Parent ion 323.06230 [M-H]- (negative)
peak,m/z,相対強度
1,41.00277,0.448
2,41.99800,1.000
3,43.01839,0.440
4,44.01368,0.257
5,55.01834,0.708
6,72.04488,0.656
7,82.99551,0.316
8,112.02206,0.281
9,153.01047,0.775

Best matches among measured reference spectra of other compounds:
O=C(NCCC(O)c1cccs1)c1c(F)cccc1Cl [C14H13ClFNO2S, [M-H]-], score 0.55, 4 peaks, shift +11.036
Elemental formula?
C15H17ClN2O2S
Precursor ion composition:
C15H16ClN2O2S-
Which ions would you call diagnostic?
41.99800 = cyanate
Canonical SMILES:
O=C(NCCC(O)c1cccc(Cl)c1)NCc1cccs1
MS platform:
Orbitrap ID-X
Which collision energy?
NCE 60
